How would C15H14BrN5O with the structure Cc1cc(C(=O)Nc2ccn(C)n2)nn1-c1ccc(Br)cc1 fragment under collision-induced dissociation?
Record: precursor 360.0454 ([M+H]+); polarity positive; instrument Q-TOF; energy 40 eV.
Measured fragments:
m/z: 158.0843; Int: 100 <C10H10N2+>
m/z: 237.0025; Int: 86 <C10H10BrN2+>
m/z: 124.0512; Int: 63 <C5H6N3O+>
m/z: 184.0636; Int: 49 <C9H6N5+>
m/z: 262.9823; Int: 28 <C11H8BrN2O+>
m/z: 342.0354; Int: 24 <C15H13BrN5+>
m/z: 222.0909; Int: 21
m/z: 157.0766; Int: 20 <C10H9N2+>
m/z: 117.0578; Int: 19
m/z: 259.9819; Int: 12 <C11H7BrN3+>
m/z: 96.0563; Int: 11 <C4H6N3+>
m/z: 263.1168; Int: 7 <C15H13N5+>
m/z: 232.9719; Int: 7 <C10H6BrN2+>
m/z: 207.0672; Int: 7
m/z: 156.0685; Int: 6 <C10H8N2+>
CCS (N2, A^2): 177.7
